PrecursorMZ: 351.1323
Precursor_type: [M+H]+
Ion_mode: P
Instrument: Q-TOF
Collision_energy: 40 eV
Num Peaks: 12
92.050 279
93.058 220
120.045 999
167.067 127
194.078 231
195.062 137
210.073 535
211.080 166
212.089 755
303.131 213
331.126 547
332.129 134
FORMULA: C18H17F3N2O2
SMILES: O=C(Cc1cccnc1)N1CC(O)CC1c1cccc(C(F)(F)F)c1
NAME: 1-{4-hydroxy-2-[3-(trifluoromethyl)phenyl]pyrrolidin-1-yl}-2-(pyridin-3-yl)ethan-1-one
